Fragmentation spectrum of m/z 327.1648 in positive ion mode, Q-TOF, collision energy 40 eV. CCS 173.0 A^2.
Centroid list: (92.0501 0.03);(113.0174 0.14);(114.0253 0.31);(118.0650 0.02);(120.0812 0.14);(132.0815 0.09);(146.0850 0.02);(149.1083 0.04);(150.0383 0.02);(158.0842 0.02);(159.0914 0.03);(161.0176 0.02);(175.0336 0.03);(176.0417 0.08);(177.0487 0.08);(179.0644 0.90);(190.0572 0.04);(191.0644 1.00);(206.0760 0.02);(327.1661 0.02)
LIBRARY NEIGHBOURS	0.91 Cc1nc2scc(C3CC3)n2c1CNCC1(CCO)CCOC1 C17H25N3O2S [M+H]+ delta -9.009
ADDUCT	[M+H]+
FORMULA	C18H22N4S
FRAGMENTS	191.0644 C10H11N2S+; 179.0644 C9H11N2S+; 120.0812 C8H10N+
GROUPS	secondary amine, pyridine, imidazole, thiazole
SMILES	CCC(NCc1c(C)nc2scc(C3CC3)n12)c1ccncc1
